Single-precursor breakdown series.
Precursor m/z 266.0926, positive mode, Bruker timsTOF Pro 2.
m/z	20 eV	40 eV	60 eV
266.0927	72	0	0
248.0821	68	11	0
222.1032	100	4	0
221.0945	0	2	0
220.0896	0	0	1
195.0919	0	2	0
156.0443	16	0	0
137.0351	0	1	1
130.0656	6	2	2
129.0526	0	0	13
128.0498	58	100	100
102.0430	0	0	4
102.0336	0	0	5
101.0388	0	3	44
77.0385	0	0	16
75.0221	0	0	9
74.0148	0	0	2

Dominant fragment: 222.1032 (C14H12N3+) at low energy, 128.0498 (C9H6N+) at high energy.
1. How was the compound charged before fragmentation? [M+H]+
2. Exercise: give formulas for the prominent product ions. 248.0821 C15H10N3O+; 222.1032 C14H12N3+; 156.0443 C10H6NO+; 128.0498 C9H6N+; 77.0385 C6H5+
3. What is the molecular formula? C15H11N3O2
4. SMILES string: O=C(Nc1cnccc1O)c1nccc2ccccc12
